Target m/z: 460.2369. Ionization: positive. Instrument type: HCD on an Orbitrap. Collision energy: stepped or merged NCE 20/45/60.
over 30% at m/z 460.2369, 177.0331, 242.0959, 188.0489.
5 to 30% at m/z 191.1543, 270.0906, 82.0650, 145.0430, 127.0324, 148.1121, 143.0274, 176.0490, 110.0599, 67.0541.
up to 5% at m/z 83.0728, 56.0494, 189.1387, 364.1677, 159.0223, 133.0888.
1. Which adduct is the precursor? [M+H]+
2. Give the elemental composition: C23H33N5O3S
3. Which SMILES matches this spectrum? CCn1cnc(S(=O)(=O)N2CCC(C(=O)N3CCN(c4cc(C)ccc4C)CC3)CC2)c1
4. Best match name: 1-(2,5-DIMETHYLPHENYL)-4-{1-[(1-ETHYL-1H-IMIDAZOL-4-YL)SULFONYL]PIPERIDINE-4-CARBONYL}PIPERAZINE
